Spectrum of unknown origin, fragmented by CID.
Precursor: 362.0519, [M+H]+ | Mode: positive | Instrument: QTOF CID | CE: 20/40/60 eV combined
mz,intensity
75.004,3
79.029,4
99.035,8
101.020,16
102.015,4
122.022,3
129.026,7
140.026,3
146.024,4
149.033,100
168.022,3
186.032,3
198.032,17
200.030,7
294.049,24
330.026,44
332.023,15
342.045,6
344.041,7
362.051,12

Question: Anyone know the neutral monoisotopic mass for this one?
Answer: 361.0441
Question: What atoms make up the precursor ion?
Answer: C14H12ClF3N3O3+
Question: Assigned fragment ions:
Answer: 342.045 C14H11ClF2N3O3+, 330.026 C13H8ClF3N3O2+, 294.049 C13H7F3N3O2+, 149.033 C5H4F3N2+, 146.024 C8H4NO2+, 129.026 C5H3F2N2+, 102.015 C4H2F2N+, 99.035 C4H4FN2+
Question: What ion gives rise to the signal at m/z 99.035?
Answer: C4H4FN2+
Question: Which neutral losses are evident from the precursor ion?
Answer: FH (hydrogen fluoride) to 342.045, CH4O (methanol) to 330.026
Question: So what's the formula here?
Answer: C14H11ClF3N3O3
Question: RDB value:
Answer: 9
Question: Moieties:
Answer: ester, amide, methoxy, benzene ring, pyrazole, trifluoromethyl, aryl chloride
Question: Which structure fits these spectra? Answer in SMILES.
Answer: COC(=O)c1ccc(Cl)c(NC(=O)Cn2ccc(C(F)(F)F)n2)c1
